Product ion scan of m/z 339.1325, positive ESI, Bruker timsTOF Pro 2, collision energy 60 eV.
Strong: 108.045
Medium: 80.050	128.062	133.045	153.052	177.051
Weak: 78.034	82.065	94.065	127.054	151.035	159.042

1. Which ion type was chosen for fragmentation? [M+H]+
2. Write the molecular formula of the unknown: C17H17F3N2O2
3. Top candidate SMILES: Cn1cccc1C(=O)N1CC(O)CC1c1cccc(C(F)(F)F)c1
4. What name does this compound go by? 1-(1-methyl-1H-pyrrole-2-carbonyl)-5-[3-(trifluoromethyl)phenyl]pyrrolidin-3-ol
